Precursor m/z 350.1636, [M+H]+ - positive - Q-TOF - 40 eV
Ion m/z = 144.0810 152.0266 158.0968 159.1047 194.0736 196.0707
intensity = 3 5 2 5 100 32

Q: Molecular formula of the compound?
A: C18H24ClN3O2
Q: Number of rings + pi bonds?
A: 8
Q: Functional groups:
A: amide, lactam, aniline nitrogen, benzene ring, aryl chloride
Q: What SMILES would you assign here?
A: CC1(C)CN(CC(=O)NC2CCCCNC2=O)c2cccc(Cl)c21
